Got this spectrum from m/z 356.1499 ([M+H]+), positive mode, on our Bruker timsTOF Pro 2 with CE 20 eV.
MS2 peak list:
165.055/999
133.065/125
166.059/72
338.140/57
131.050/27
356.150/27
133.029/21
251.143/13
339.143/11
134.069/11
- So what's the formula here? C20H21NO5
- Structure, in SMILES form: COc1ccc(CNC(=O)CC2OCCc3ccccc32)cc1C(=O)O
